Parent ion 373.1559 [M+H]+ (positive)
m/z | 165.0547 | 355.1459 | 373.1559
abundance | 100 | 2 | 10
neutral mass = 372.1485
candidate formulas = C20H21FN2O4 (+0.2 ppm), C15H24F4N2O2S (-2.3 ppm), C10H22F2N8O3S (-4.7 ppm); 50 CHNOPSFCl formulas within 5 ppm
formula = C20H21FN2O4
smiles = COc1cc(OC)cc(C(=O)NCC2CC(=O)N(c3ccc(F)cc3)C2)c1
instrument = Orbitrap ID-X
collision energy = NCE 20%
